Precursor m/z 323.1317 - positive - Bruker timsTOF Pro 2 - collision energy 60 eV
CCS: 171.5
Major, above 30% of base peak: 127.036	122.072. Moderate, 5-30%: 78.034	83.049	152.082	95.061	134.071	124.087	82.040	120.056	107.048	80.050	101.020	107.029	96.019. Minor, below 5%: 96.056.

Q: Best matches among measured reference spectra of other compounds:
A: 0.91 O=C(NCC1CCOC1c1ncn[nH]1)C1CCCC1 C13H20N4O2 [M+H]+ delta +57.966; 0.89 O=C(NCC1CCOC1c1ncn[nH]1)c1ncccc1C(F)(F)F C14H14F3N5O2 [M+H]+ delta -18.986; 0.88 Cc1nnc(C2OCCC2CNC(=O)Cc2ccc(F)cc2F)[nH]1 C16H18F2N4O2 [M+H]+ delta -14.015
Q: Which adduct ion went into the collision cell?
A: [M+H]+
Q: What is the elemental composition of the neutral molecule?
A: C15H16F2N4O2
Q: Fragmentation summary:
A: 134.071 C7H8N3+; 127.036 C7H5F2+; 124.087 C6H10N3+; 122.072 C6H8N3+; 120.056 C6H6N3+; 83.049 C5H7O+; 82.040 C3H4N3+; 78.034 C5H4N+
Q: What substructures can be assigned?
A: amide; benzene ring; aryl fluoride
Q: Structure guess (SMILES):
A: [nH]1ncnc1C1OCCC1CNC(=O)Cc1cc(F)ccc1F
